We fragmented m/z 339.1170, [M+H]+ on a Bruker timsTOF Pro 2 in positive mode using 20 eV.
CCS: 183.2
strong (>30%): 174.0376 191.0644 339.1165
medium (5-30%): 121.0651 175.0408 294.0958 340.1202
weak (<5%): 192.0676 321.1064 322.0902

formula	C19H18N2O2S
groups	amide; methoxy; benzene ring; thiazole
smiles	COc1ccc(CC(=O)NCc2csc(-c3ccccc3)n2)cc1
